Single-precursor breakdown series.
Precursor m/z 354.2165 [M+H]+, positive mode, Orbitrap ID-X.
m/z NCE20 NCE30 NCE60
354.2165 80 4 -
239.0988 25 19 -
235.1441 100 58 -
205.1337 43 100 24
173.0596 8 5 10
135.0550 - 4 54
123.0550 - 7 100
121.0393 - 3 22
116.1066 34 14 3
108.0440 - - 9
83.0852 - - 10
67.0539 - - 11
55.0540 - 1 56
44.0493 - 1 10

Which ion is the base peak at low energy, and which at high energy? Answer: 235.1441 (C13H19N2O2+) and 123.0550 (C6H7N2O+), respectively.
Question: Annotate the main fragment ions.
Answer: 235.1441 C13H19N2O2+; 205.1337 C12H17N2O+; 135.0550 C7H7N2O+; 123.0550 C6H7N2O+; 121.0393 C6H5N2O+; 116.1066 C6H14NO+; 83.0852 C6H11+; 67.0539 C5H7+
Question: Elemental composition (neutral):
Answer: C21H27N3O2
Question: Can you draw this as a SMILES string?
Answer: N(CC(CC)(CC)CO)c1ncccc1C(=O)N1CCc2ccccc21
